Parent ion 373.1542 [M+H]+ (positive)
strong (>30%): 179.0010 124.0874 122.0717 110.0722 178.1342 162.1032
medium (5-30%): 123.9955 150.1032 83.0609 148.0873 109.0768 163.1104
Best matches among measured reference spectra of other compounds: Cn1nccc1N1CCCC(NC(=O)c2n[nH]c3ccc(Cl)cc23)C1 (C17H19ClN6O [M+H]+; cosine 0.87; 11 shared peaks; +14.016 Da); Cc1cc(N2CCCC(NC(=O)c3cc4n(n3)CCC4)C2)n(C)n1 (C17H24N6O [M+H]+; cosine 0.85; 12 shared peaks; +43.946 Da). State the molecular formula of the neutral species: C18H21ClN6O. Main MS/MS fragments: 179.0010 C8H4ClN2O+; 124.0874 C6H10N3+; 122.0717 C6H8N3+. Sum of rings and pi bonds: 11. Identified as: 5-chloro-N-[1-(1,3-dimethyl-1H-pyrazol-5-yl)piperidin-3-yl]-1H-indazole-3-carboxamide. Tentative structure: Cc1cc(N2CCCC(NC(=O)c3n[nH]c4ccc(Cl)cc34)C2)n(C)n1. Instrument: Bruker timsTOF Pro 2. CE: 60 eV. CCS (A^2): 185.8.
